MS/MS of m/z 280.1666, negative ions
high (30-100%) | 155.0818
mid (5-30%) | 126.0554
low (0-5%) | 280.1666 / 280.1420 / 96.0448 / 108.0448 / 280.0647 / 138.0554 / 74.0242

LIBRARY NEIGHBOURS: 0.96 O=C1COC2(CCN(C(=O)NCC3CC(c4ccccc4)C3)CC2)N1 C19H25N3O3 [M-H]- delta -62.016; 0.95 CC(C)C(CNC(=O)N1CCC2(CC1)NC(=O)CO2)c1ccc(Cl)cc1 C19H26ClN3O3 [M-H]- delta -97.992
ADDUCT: [M-H]-
CANDIDATE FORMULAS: C14H23N3O3 (-0.2 ppm), C12H25F2N3S (+0.5 ppm), C9H24ClN7O (+2.8 ppm), C8H24N7O2P (+3.4 ppm), C11H24FN3O4 (-4.3 ppm)
FORMULA: C14H23N3O3
FRAGMENTS: 155.0818 C7H11N2O2-, 126.0554 C6H8NO2-
GROUPS: lactam, urea, piperidine
SMILES: O=C1COC2(CCN(C(=O)NC3CCCCC3)CC2)N1
INSTRUMENT: Orbitrap ID-X
COLLISION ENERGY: 20% (normalized)
